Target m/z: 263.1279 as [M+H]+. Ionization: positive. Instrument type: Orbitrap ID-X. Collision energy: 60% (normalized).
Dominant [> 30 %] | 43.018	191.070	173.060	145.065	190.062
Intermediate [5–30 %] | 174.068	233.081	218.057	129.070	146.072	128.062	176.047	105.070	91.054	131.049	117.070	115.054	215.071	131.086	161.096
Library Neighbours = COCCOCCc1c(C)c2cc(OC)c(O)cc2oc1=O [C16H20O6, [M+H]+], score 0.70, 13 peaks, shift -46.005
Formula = C15H18O4
Rdbe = 7
